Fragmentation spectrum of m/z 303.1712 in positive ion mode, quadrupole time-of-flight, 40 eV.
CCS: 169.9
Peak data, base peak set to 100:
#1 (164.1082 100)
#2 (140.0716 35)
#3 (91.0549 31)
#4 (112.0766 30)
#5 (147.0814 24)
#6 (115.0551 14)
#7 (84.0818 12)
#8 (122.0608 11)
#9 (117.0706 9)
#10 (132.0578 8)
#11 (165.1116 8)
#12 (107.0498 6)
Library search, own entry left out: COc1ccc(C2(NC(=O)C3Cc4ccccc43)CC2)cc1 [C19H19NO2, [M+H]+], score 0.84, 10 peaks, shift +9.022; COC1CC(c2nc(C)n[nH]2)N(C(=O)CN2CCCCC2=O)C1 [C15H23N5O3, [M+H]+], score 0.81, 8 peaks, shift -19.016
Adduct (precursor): [M+H]+
What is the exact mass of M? 302.1630
Elemental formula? C17H22N2O3
Annotate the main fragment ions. 164.1082 C10H14NO+; 140.0716 C7H10NO2+; 91.0549 C7H7+
Substructure-indicative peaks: 84.0818 = tetrahydropyridinium (piperidine type)
Which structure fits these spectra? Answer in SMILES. COc1cccc(C2(NC(=O)C3CCN(C)C(=O)C3)CC2)c1
